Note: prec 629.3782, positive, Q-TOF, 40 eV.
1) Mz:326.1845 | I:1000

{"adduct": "[2M+Na]+", "neutral_mass": "303.1947", "formula": "C17H25N3O2", "fragments": "326.1845 C17H25N3NaO2+"}
